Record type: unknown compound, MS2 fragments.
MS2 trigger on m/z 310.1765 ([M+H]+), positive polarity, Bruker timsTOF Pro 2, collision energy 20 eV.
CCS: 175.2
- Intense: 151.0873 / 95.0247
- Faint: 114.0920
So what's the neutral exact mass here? 309.1689
Precursor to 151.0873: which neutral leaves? C7H13NO3
Formula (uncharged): C15H23N3O4
Q: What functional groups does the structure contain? carboxylic acid; amide; pyrazole
Can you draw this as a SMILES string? CC(C)(C)n1cc(C(=O)N(CC(=O)O)C2CCOCC2)cn1
Which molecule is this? 2-[1-(1-tert-butyl-1H-pyrazol-4-yl)-N-(oxan-4-yl)formamido]acetic acid
